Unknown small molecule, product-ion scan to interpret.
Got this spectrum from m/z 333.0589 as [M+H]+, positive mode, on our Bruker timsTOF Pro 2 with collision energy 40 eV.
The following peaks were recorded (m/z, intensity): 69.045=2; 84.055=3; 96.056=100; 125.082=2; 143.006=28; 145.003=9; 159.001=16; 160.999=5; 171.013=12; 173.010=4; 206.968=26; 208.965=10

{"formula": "C12H14ClFN4O2S", "groups": "sulfonamide; benzene ring; aryl fluoride; aryl chloride", "smiles": "Cc1cc(S(=O)(=O)N(C)Cc2ncnn2C)c(Cl)cc1F"}
